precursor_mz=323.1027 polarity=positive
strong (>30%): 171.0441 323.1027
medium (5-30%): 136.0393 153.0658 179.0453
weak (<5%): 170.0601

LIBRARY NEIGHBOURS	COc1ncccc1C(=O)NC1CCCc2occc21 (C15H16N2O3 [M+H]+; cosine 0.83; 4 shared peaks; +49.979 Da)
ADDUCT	[M+H]+
CANDIDATE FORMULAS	C18H14N2O4 (+0.2 ppm), C16H16F2N2OS (+0.9 ppm), C7H17ClF2N6O4 (-4.2 ppm), C14H21F2O2PS (-4.3 ppm), C11H11FN8O3 (+5.0 ppm); 36 CHNOPSFCl formulas within 5 ppm
FORMULA	C18H14N2O4
PRECURSOR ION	C18H15N2O4+
NAME	Dynasore
SMILES	O=C(NN=Cc1ccc(O)c(O)c1)c1cc2ccccc2cc1O
INSTRUMENT	Orbitrap ID-X
COLLISION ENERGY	NCE 20%
